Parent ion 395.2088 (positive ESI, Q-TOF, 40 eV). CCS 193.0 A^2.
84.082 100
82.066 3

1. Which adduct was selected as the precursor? [M+H]+
2. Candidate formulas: C21H34Cl2F2 (+2.4 ppm), C22H26N4O3 (+2.6 ppm), C14H30N6O5S (+4.3 ppm), C18H30F3N2O2P (+4.6 ppm); 70 CHNOPSFCl formulas within 10 ppm
3. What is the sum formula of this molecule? C22H26N4O3
4. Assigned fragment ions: 84.082 C5H10N+; 82.066 C5H8N+
5. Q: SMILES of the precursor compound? CN1CCCC1C(=O)N1CCN(C(=O)c2ccc(Oc3ccccc3)cn2)CC1
